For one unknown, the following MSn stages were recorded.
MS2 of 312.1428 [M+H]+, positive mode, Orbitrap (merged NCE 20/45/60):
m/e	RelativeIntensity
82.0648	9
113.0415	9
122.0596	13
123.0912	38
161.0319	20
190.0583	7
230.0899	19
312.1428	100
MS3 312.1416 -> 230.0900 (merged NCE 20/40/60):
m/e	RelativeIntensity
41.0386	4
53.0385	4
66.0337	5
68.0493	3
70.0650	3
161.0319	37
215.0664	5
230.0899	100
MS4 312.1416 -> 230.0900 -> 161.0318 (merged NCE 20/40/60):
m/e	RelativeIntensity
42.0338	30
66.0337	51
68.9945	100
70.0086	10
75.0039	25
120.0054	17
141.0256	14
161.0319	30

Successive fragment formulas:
C14H17F3N5+ -(C4H6N2)-> C10H11F3N3+ -(C4H7N)-> C6H4F3N2+
Neutral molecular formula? C14H16F3N5
Elucidated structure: Cc1nc(N2CC(Cn3ccnc3C)C2)cc(C(F)(F)F)n1
